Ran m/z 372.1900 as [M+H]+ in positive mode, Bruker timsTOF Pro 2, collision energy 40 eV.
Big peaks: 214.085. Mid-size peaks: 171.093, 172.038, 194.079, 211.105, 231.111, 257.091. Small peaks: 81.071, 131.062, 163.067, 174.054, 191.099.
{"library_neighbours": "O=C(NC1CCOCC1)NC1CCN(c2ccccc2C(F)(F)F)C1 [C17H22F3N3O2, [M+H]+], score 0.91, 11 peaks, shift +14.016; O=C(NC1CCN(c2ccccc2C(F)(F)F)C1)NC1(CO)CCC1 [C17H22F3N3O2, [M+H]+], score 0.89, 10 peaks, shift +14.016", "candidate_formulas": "C15H34ClN3OS2 (-1.2 ppm), C18H24F3N3O2 (+1.8 ppm), C16H21N9O2 (+2.4 ppm), C18H30ClN3OS (+7.8 ppm), C24H22FN3 (+7.9 ppm); 61 CHNOPSFCl formulas within 10 ppm", "formula": "C18H24F3N3O2", "smiles": "O=C(NC1CCC(O)CC1)NC1CCN(c2ccccc2C(F)(F)F)C1"}
